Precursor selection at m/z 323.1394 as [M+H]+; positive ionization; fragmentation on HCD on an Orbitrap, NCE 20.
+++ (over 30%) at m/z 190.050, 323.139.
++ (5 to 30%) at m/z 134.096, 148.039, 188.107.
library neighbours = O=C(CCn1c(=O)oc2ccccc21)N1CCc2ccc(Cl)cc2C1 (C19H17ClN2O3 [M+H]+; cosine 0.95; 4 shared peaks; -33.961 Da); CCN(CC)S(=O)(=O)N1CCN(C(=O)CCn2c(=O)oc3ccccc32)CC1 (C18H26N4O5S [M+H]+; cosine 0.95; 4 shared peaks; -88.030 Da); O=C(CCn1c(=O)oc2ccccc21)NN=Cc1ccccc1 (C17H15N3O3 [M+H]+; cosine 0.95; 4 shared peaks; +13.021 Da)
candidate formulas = C19H18N2O3 (+1.2 ppm), C15H22F3O2P (+3.6 ppm), C16H25ClF2S (-3.8 ppm); 24 CHNOPSFCl formulas within 5 ppm
formula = C19H18N2O3
fragments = 190.050 C10H8NO3+, 188.107 C12H14NO+, 148.039 C8H6NO2+, 134.096 C9H12N+
smiles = O=C(CCn1c(=O)oc2ccccc21)N1CCc2ccccc2C1
